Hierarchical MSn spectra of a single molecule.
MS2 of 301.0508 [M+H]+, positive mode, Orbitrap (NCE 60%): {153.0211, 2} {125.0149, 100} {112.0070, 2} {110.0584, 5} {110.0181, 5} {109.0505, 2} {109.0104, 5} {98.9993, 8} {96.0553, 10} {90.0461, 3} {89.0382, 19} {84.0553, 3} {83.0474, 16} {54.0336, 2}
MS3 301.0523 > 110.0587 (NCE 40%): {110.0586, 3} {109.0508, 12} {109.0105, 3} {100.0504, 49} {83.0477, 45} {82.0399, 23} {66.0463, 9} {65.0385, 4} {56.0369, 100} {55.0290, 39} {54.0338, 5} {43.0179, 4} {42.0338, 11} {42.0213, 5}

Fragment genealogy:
C11H14ClN4O2S+ -(C7H8ClO2S)-> C4H6N4+
Formula: C11H13ClN4O2S
Smiles: Cc1ccc(Cl)cc1S(=O)(=O)NCCc1ncn[nH]1
